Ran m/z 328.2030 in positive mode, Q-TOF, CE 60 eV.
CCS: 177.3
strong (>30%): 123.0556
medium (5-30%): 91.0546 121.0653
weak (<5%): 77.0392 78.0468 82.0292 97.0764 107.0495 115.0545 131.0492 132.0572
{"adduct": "[M+H]+", "formula": "C19H25N3O2", "smiles": "COc1ccc(C2CCCCCN2C(=O)c2cnn(C)c2C)cc1"}
